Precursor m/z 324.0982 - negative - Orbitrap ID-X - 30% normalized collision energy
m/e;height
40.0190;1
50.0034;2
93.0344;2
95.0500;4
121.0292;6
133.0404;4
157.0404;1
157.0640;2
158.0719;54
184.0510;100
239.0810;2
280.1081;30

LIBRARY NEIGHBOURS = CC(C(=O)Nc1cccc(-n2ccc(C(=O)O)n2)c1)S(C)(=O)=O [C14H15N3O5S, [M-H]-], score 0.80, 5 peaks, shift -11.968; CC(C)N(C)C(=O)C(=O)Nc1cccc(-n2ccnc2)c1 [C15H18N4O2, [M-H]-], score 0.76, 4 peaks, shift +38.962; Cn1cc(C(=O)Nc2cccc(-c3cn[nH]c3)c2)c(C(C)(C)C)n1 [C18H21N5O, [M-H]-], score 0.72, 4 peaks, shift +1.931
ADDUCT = [M-H]-
FORMULA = C17H15N3O4
FRAGMENTS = 280.1081 C16H14N3O2-; 184.0510 C10H6N3O-; 158.0719 C9H8N3-; 121.0292 C7H5O2-; 95.0500 C6H7O-
SMILES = Cc1ccc(CC(=O)Nc2cccc(-n3ccc(C(=O)O)n3)c2)o1
